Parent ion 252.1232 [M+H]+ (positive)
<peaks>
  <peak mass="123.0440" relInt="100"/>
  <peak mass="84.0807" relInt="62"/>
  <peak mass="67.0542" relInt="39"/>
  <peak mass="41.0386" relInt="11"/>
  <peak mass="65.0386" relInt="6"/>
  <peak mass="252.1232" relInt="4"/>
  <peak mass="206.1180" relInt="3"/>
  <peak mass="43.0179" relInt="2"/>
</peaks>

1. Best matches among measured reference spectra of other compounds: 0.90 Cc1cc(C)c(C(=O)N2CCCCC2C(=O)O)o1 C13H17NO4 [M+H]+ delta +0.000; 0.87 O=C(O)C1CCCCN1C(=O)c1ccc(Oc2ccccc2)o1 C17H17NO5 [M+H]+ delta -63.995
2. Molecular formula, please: C13H17NO4
3. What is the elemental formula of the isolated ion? C13H18NO4+
4. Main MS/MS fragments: 123.0440 C7H7O2+; 84.0807 C5H10N+; 67.0542 C5H7+; 65.0386 C5H5+; 41.0386 C3H5+
5. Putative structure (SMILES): Cc1cc(C(=O)N(C2CC2)C(C)C(=O)O)oc1C
6. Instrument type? Orbitrap ID-X, MSn scans merged into one pseudo-MS2
7. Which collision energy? merged NCE 15/20/40/60
